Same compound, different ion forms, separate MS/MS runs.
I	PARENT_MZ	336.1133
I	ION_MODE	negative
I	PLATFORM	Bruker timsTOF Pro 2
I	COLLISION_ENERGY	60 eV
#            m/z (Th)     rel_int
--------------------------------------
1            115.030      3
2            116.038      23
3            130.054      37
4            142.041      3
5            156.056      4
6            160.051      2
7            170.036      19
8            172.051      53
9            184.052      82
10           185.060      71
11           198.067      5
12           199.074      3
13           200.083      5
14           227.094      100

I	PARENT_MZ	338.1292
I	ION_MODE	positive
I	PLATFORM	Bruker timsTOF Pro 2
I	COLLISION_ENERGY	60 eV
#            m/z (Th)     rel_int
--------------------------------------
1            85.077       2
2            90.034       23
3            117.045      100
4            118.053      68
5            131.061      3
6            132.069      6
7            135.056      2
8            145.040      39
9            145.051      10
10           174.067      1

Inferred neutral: 337.1206 from 336.1133 as [M-H]-; 337.1219 from 338.1292 as [M+H]+
1. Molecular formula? C14H19N5O3S
2. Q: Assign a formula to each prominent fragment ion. from the [M-H]- precursor, 227.094 C12H11N4O-; 200.083 C11H10N3O-; 184.052 C10H6N3O-; 170.036 C9H4N3O-; 116.038 C7H4N2-
3. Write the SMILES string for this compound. CN(C)S(=O)(=O)N1CCN(C(=O)c2ccc3[nH]cnc3c2)CC1
